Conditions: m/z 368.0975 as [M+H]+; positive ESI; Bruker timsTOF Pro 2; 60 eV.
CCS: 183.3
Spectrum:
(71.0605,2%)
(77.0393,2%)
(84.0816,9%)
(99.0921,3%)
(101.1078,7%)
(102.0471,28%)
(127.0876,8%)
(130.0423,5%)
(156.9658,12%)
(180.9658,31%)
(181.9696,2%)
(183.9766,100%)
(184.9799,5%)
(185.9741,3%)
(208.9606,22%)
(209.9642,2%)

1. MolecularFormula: C16H22BrN3O2
2. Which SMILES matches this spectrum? C1CN(C(=O)CC(NC(C)=O)c2ccc(Br)cc2)C(C)CN1
3. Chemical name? N-[1-(4-bromophenyl)-3-(2-methylpiperazin-1-yl)-3-oxopropyl]acetamide
